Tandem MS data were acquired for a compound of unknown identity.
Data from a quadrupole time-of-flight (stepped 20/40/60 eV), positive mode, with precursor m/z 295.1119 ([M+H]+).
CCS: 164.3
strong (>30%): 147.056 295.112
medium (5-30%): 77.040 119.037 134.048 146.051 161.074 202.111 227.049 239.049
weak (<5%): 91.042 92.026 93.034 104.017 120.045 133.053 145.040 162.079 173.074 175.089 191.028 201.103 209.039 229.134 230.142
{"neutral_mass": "294.1038", "precursor_ion": "C14H19N2O3S+", "formula": "C14H18N2O3S", "rdbe": "7", "groups": "aniline nitrogen, benzene ring", "smiles": "C1(C)(C)CCN(c2nc3ccccc3o2)CCS1(=O)=O"}
